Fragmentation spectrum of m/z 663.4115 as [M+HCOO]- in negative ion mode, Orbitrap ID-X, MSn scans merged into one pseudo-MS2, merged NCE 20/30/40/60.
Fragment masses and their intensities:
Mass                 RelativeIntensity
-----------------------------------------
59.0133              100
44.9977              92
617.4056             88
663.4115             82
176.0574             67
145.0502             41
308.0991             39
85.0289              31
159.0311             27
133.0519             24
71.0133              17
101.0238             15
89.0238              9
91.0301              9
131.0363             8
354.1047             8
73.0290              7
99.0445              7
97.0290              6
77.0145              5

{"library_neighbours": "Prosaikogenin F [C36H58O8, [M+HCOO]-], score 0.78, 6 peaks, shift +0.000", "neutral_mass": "618.4132", "formula": "C36H58O8", "fragments": "617.4056 C36H57O8-, 59.0133 C2H3O2-, 44.9977 CHO2-", "neutral_losses": "CH2O2 (formic acid from the adduct) to 617.4056", "np_class": "Terpenoids / Triterpenoids", "name": "Prosapogenin D", "smiles": "CC1OC(OC2CCC3(C)C(CCC4(C)C3C=CC3=C5CC(C)(C)CCC5(CO)C(O)CC34C)C2(C)CO)C(O)C(O)C1O"}
